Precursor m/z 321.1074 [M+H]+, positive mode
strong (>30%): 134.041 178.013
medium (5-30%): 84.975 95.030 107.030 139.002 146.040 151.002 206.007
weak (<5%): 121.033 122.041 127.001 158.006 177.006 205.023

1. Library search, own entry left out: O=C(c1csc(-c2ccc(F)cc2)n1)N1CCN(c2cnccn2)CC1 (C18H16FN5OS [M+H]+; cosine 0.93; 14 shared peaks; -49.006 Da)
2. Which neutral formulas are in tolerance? C16H17FN2O2S (+2.0 ppm), C11H12F4N6O (-2.3 ppm), C9H21ClN2O8 (+4.6 ppm), C8H22ClN4O5P (-4.7 ppm), C13H21FN2O2S2 (-8.5 ppm); 68 CHNOPSFCl formulas within 10 ppm
3. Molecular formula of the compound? C16H17FN2O2S
4. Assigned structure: CCC1CN(C(=O)c2csc(-c3ccc(F)cc3)n2)CCO1
5. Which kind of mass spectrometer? Bruker timsTOF Pro 2
6. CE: 60 eV
7. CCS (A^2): 174.8
